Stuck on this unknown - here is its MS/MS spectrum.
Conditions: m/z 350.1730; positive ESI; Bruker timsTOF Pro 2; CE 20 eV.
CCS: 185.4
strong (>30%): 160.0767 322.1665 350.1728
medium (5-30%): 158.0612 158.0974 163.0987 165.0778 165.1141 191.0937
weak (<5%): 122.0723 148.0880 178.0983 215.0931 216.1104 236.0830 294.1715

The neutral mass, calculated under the [M+H]+ assumption, is 350.1730 - 1.0073 = 349.1657 Da.
Mass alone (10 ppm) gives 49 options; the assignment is C18H19N7O, error +1.8 ppm, RDBE 13.
Interpretation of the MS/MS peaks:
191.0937 C9H11N4O+, loss of C9H9N3
165.1141 C8H13N4+, loss of C10H7N3O
165.0778 C7H9N4O+, loss of C11H11N3
163.0987 C8H11N4+, loss of C10H9N3O
122.0723 C6H8N3+, loss of C12H12N4O
Cleavage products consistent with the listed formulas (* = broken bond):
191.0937 *C(=O)N1CCN(c2cccnn2)CC1
165.1141 *N1CCN(c2cccnn2)CC1
163.0987 *N1CCN(c2cccnn2)CC1
Everything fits C(=O)(c1cn(-c2ccc(C)cc2)nn1)N1CCN(c2cccnn2)CC1, a C18H19N7O molecule.
